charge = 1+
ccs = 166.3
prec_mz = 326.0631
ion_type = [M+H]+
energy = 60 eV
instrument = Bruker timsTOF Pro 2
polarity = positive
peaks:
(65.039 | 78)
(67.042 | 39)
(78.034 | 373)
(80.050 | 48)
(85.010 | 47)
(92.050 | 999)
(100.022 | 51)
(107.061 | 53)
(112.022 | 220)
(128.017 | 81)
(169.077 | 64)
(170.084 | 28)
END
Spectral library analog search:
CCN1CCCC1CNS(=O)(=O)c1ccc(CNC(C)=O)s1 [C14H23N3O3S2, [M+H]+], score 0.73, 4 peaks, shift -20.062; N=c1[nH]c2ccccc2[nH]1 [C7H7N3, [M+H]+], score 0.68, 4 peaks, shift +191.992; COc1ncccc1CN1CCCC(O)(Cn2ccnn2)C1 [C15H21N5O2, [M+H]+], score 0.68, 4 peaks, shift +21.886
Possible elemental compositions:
C9H12FN3O9 (+0.2 ppm), C13H15N3O3S2 (+1.0 ppm), C16H6F3N5 (-5.2 ppm); 81 CHNOPSFCl formulas within 10 ppm
So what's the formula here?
C13H15N3O3S2
Count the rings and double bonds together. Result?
8
Write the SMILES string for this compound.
n1ccccc1CNS(=O)(=O)c1ccc(CNC(C)=O)s1
